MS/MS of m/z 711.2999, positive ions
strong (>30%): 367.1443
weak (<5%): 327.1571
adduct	[2M+Na]+
formula	C19H24N2O2S
rdbe	9
instrument	Bruker timsTOF Pro 2
collision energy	60 eV
ccs	276.7
